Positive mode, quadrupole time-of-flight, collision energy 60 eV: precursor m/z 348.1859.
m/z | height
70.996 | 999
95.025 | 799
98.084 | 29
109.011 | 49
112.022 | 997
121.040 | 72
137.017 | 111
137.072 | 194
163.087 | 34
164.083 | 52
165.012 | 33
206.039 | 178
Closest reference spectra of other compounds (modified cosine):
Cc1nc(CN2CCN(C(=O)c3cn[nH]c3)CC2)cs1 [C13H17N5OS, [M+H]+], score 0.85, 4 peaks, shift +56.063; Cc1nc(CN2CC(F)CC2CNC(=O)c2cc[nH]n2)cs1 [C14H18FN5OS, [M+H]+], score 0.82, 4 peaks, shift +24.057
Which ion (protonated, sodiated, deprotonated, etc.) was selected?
[M+H]+
MONOISOTOPIC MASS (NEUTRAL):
347.1780
Formulas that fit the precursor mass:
C9H27ClFN9S (+1.0 ppm), C17H25N5OS (+1.8 ppm), C16H29NO5S (+5.7 ppm), C11H25ClF3N7 (-7.4 ppm), C17H22FN5O2 (+8.3 ppm); 35 CHNOPSFCl formulas within 10 ppm
Give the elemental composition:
C17H25N5OS
Resolved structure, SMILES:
c1(C)nc(CN2CCCN(C(=O)c3ccnn3CCC)CC2)cs1
